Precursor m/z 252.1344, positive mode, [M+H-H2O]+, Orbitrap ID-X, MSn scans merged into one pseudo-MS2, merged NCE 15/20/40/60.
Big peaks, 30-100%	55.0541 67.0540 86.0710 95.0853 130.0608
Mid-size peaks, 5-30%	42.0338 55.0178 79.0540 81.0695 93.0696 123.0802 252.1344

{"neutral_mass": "269.1376", "precursor_ion": "C12H18N3O3+", "fragments": "130.0608 C4H8N3O2+, 95.0853 C7H11+, 86.0710 C3H8N3+, 67.0540 C5H7+, 55.0541 C4H7+", "formula": "C12H19N3O4", "rdbe": "5", "groups": "amide, alcohol", "smiles": "O=C(CC1(O)CCCCC1)NCCc1nc(=O)o[nH]1"}
